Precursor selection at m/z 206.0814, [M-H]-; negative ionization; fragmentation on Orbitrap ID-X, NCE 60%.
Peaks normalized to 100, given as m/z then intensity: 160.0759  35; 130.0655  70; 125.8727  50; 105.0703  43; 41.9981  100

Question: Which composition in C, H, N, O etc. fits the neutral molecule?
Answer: C11H13NO3
Question: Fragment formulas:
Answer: 160.0759 C10H10NO-; 130.0655 C9H8N-; 105.0703 C8H9-; 41.9981 CNO-
Question: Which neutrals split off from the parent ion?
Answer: CH2O2 (formic acid (or H2O + CO)) to 160.0759
Question: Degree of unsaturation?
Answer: 6
Question: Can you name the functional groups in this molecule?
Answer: carboxylic acid, amide, benzene ring
Question: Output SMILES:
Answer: Cc1ccc(C(=O)NCC(=O)O)cc1C
Question: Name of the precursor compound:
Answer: 3,4-Dimethylhippuric acid
